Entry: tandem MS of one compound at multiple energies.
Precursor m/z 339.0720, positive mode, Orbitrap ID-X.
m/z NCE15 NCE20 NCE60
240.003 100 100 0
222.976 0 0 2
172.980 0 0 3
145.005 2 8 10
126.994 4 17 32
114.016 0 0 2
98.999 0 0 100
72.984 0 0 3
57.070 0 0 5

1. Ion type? [M+H]+
2. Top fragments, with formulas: 240.003 C8H6ClF3NO2+
3. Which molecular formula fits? C13H14ClF3N2O3
4. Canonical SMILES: CCC(C)NC(=O)NC1(C(F)(F)F)Oc2ccc(Cl)cc2O1
